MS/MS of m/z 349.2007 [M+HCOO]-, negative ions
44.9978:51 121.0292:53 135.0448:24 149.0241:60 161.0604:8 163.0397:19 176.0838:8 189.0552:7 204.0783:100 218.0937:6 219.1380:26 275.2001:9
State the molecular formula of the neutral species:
C19H28O3
Can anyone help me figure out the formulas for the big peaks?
275.2001 C18H27O2-, 219.1380 C14H19O2-, 204.0783 C12H12O3-, 176.0838 C11H12O2-, 163.0397 C9H7O3-, 149.0241 C8H5O3-, 135.0448 C8H7O2-, 121.0292 C7H5O2-
Common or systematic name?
Flavoglaucin
Which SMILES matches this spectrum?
CCCCCCCc1c(O)cc(CC=C(C)C)c(O)c1C=O
What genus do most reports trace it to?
Aspergillus
Instrument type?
Orbitrap ID-X
CE:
60% (normalized)
